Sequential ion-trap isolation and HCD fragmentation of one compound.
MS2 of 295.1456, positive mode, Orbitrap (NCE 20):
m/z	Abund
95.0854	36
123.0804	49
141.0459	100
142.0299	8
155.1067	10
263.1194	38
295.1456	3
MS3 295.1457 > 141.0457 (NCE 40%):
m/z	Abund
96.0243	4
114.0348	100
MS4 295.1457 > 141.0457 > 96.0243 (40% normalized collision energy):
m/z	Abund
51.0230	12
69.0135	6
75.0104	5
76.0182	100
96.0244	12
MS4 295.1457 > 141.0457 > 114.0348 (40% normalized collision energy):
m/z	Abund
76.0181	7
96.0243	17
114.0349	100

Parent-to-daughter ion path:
C15H20FN2O3+ -(C9H14O2)-> C6H6FN2O+ -(CH3NO)-> C5H3FN+
C15H20FN2O3+ -(C9H14O2)-> C6H6FN2O+ -(CHN)-> C5H5FNO+
1. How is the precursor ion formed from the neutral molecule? [M+H]+
2. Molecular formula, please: C15H19FN2O3
3. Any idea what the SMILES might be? COC(=O)C1CCCCC1(C)NC(=O)c1ccc(F)cn1
